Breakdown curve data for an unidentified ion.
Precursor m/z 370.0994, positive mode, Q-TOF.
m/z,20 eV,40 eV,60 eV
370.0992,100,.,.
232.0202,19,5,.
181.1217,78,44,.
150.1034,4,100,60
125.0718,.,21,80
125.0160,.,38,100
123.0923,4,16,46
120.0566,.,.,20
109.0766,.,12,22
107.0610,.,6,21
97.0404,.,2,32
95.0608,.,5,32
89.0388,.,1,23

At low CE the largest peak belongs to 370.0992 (C16H21ClN3O3S+); by high CE, 125.0160 (C7H6Cl+) is largest.
Adduct: [M+H]+
Formula: C16H20ClN3O3S
Smiles: CCn1cc(C2CN(S(=O)(=O)c3cccc(C)c3Cl)CCO2)cn1
